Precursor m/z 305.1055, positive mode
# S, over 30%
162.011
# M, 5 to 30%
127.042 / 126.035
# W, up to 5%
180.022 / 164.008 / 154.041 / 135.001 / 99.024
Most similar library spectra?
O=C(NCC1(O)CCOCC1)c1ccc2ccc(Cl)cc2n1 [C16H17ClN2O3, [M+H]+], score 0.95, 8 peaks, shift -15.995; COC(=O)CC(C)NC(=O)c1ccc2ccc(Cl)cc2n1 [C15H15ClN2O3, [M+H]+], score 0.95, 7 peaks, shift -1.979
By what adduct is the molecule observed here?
[M+H]+
Empirical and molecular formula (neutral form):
C16H17ClN2O2
Best-matching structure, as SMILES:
C(NC(=O)c1ccc2ccc(Cl)cc2n1)C1(C)CCOC1
Instrument:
Bruker timsTOF Pro 2
CE:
60 eV
Collision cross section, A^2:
171.6
